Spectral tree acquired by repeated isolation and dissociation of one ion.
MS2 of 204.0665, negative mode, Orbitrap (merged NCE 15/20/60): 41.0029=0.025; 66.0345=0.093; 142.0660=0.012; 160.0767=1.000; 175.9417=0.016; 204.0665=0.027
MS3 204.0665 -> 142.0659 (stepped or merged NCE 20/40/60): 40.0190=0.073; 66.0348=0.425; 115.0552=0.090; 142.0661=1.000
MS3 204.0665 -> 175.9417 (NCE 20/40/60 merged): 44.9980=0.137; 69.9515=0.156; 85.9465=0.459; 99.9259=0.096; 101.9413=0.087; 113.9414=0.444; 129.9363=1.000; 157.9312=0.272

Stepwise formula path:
C11H10NO3- -(CH2O3)-> C10H8N-
Adduct	[M-H]-
Formula	C11H11NO3
Class	Benzenoids > Benzene and substituted derivatives
Name	Zenuzolac
Smiles	O=C(O)CC1CC(c2ccccc2)=NO1
